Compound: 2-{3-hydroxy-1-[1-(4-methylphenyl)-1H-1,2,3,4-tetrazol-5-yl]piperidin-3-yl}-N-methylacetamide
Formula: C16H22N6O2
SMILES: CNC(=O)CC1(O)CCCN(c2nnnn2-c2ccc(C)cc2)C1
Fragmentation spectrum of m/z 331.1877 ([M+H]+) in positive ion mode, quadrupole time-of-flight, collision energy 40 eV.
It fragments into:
mass_to_charge: [230.1291,226.1343,226.0977,198.1033,174.1038,160.0873,148.0868,147.0799,133.0743,106.0655,96.0812,79.0548]
I: [28,39,21,21,19,100,23,23,20,52,45,20]
annotation: [null,null,null,null,null,null,null,null,null,"C7H8N+","C6H10N+","C6H7+"]
Ion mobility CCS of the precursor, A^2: 177.2
